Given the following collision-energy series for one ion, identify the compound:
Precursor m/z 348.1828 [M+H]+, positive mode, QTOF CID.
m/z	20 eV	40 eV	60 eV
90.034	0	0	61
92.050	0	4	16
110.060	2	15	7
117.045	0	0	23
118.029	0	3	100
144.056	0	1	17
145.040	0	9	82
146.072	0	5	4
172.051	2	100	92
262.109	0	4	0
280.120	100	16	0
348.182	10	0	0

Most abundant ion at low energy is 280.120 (C15H14N5O+); at high energy it is 118.029 (C7H4NO+).
fragments	280.120 C15H14N5O+; 172.051 C9H6N3O+; 145.040 C8H5N2O+; 144.056 C8H6N3+; 118.029 C7H4NO+; 117.045 C7H5N2+; 92.050 C6H6N+; 90.034 C6H4N+
formula	C20H21N5O
smiles	O=C(Nc1cccc(NC2CCCC2)c1)c1ccc(-n2cncn2)cc1
